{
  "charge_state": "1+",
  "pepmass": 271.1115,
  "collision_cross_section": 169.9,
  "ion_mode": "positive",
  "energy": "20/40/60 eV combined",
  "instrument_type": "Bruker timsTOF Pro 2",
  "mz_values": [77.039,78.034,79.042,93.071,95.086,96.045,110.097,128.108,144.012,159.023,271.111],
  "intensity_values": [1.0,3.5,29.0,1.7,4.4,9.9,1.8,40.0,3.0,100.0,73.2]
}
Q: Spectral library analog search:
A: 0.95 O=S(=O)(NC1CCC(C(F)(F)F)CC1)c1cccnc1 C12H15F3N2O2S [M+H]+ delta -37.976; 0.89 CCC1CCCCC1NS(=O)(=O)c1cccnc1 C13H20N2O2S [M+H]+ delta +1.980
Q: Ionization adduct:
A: [M+H]+
Q: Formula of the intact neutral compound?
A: C12H18N2O3S
Q: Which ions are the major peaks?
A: 159.023 C5H7N2O2S+, 128.108 C7H14NO+, 95.086 C7H11+, 79.042 C5H5N+, 78.034 C5H4N+
Q: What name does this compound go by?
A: N-[(1r,4r)-4-(hydroxymethyl)cyclohexyl]pyridine-3-sulfonamide
Q: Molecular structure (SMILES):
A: O=S(=O)(NC1CCC(CO)CC1)c1cccnc1
